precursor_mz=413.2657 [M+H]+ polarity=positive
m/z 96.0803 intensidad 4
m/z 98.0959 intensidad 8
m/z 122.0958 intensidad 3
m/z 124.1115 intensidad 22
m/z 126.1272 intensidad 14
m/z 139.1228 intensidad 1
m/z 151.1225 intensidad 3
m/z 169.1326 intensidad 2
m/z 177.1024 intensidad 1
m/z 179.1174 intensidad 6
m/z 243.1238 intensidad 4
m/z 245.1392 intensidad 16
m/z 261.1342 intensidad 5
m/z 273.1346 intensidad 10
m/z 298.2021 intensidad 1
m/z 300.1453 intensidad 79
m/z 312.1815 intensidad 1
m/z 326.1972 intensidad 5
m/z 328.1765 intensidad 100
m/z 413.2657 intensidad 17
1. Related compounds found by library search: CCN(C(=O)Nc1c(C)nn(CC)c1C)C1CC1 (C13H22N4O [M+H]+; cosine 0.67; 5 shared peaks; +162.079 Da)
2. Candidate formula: C22H32N6O2
3. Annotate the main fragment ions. 328.1765 C17H22N5O2+, 300.1453 C15H18N5O2+, 124.1115 C8H14N+
4. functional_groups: amide, tertiary amine, pyridine, piperidine, morpholine, pyrimidine
5. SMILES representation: Cc1cc(C)c2c(N3CCOCC3)nc(C(=O)NCCCN3CCCCC3)nc2n1
6. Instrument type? Orbitrap ID-X
7. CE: NCE 45
